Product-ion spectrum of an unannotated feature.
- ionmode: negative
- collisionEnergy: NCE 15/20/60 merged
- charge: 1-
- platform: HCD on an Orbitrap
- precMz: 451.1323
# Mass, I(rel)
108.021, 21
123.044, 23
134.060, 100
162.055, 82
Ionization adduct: [M+HCOO]-. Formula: C23H22N2O3S. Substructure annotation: amide, methoxy, benzene ring, indole, thiophene. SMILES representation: COc1ccccc1OCC(=O)N(C)C(c1cccs1)c1c[nH]c2ccccc12.
